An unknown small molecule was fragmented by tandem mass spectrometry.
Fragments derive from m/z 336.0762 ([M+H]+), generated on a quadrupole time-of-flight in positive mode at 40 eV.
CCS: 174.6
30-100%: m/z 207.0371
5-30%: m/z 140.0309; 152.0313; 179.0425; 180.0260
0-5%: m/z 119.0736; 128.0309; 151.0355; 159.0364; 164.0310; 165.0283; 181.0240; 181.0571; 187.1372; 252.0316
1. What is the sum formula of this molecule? C16H9F4N3O
2. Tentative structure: O=C(Nc1cc(F)ccc1F)c1cnn(-c2ccc(F)cc2F)c1
